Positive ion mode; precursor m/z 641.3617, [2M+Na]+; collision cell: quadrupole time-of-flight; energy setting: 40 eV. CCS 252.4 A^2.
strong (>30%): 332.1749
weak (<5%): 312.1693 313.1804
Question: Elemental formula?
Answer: C16H24FN3O2
Question: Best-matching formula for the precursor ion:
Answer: C32H48F2N6NaO4+
